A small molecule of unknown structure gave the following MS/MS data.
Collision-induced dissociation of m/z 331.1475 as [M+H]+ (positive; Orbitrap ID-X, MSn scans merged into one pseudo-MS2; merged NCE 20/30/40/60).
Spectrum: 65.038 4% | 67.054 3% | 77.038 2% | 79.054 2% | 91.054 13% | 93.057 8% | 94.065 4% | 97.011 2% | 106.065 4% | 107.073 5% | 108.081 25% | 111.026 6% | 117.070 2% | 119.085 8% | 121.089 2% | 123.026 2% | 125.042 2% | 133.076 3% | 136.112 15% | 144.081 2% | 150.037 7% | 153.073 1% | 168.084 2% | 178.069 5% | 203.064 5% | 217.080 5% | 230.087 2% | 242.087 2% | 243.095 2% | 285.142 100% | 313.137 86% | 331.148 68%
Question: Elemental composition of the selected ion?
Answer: C18H23N2O2S+
Question: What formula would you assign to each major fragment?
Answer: 313.137 C18H21N2OS+; 285.142 C17H21N2S+; 108.081 C7H10N+; 93.057 C6H7N+; 91.054 C7H7+
Question: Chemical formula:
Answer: C18H22N2O2S
Question: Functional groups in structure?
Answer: lactone; aniline nitrogen; benzene ring; thiazole
Question: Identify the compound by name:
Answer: 5-Methyl-3-propyl-5-(2-p-tolylamino-thiazol-4-yl)-dihydro-furan-2-one
Question: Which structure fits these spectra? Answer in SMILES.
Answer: CCCC1CC(C)(c2csc(Nc3ccc(C)cc3)n2)OC1=O
